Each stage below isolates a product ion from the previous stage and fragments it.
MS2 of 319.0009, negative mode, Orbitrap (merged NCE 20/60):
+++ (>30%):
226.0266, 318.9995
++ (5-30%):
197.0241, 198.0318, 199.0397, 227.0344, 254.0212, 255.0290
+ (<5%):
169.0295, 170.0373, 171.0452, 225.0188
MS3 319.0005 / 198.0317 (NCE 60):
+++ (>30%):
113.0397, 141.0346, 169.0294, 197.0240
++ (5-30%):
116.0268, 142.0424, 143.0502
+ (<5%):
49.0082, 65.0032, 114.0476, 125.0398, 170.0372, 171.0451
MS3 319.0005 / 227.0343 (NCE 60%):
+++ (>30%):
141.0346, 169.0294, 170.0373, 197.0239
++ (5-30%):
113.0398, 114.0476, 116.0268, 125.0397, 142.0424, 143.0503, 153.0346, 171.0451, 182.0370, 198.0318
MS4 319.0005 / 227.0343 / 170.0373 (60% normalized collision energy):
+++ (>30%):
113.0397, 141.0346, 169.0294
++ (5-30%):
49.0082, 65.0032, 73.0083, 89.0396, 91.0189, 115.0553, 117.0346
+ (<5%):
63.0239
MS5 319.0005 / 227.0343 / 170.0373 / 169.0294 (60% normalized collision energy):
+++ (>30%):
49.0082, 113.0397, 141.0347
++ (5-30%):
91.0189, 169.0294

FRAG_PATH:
C15H8ClO6-, minus C2HClO2 gives C13H7O4-
adduct: [M-H]-
formula: C15H9ClO6
class: Anthracenes / Anthraquinones
smiles: c12cc(CO)cc(O)c1C(=O)c1c(cc(O)c(Cl)c1O)C2=O
